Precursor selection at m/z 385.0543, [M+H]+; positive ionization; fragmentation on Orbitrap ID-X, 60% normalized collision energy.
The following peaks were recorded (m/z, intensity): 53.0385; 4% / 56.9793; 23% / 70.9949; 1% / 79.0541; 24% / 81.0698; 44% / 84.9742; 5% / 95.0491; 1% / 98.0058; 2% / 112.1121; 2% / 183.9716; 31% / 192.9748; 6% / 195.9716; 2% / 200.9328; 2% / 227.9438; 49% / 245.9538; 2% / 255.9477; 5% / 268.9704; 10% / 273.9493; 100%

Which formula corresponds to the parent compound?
C17H18Cl2N2O2S
SMILES:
CN(CC1(O)CCCC1)C(=O)c1csc(-c2ccc(Cl)cc2Cl)n1
